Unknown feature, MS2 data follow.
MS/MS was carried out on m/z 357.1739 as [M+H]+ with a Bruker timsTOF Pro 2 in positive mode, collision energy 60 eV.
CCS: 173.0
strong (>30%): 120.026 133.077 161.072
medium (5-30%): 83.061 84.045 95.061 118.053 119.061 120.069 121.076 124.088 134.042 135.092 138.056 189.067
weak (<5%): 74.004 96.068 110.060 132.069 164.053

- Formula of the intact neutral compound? C16H22F2N4O3
- From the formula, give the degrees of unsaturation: 7
- Which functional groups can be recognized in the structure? amide; lactam; imidazole
- Identify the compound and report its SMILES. CN1C(=O)CCC(C(=O)N2CCOCC(F)(F)C2)C1c1nccn1C
